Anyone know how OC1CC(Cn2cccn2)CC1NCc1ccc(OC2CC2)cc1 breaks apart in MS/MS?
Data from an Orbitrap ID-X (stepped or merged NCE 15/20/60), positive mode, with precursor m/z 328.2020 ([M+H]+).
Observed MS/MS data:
41.039 8 <C3H5+>
55.018 2 <C3H3O+>
91.054 10 <C7H7+>
107.049 5 <C7H7O+>
119.085 4 <C9H11+>
129.070 2 <C10H9+>
147.080 100 <C10H11O+>
328.202 8 <C19H26N3O2+>
